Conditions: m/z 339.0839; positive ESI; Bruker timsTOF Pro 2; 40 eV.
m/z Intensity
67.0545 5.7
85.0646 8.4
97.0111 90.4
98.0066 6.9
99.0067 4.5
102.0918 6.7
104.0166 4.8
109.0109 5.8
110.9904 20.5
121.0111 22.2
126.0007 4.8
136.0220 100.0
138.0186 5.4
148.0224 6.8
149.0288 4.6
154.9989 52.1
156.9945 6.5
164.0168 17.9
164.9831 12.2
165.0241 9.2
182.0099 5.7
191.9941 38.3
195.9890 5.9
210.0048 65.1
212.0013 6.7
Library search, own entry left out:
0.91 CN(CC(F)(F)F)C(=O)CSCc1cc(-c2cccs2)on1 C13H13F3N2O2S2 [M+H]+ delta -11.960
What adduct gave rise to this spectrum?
[M+H]+
Anyone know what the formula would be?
C15H18N2O3S2
Substructures:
amide, thioether, thiophene
Compound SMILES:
n1oc(-c2cccs2)cc1CSCC(=O)NC1CCOCC1
